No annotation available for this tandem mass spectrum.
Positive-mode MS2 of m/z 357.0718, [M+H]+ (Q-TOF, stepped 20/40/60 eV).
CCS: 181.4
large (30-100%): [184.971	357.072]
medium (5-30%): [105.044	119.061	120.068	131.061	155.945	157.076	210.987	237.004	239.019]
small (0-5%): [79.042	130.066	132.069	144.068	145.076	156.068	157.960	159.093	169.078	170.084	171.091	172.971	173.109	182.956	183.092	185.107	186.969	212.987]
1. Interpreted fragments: 239.019 C10H12BrN2+, 210.987 C8H8BrN2+, 184.971 C6H6BrN2+, 155.945 C5H3BrN+, 119.061 C7H7N2+
2. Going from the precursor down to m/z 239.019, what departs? C7H6N2
3. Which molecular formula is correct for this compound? C17H17BrN4
4. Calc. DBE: 11
5. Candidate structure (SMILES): Brc1cccnc1N1CCC(c2c[nH]c3ncccc23)CC1
